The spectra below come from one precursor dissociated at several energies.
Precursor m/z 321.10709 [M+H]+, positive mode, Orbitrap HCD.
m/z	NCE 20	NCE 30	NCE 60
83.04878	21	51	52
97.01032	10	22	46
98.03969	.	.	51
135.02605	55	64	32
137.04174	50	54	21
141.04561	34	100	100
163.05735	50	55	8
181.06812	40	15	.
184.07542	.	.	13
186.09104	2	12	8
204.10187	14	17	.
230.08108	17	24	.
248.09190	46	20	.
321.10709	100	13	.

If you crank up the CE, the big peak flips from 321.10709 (C16H18FN2O2S+) to 141.04561 (C6H6FN2O+).
Fragment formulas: 204.10187 C12H14NO2+; 181.06812 C10H13OS+; 163.05735 C10H11S+; 141.04561 C6H6FN2O+; 137.04174 C8H9S+; 135.02605 C8H7S+; 98.03969 C5H5FN+; 97.01032 C5H5S+
So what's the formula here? C16H17FN2O2S
Best-matching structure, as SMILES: C1CC(C(NC(=O)c2cncc(F)c2)c2cccs2)CCO1
